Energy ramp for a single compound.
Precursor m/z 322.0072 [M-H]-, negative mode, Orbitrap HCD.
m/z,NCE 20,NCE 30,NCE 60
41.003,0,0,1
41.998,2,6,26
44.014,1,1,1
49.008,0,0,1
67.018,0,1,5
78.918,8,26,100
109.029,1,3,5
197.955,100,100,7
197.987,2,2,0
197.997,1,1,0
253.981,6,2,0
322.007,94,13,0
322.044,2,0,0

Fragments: 197.955 C7H5BrNO-, 41.998 CNO-
Formula: C14H14BrNO3
Smiles: O=C(NCCC(O)c1ccoc1)c1cccc(Br)c1
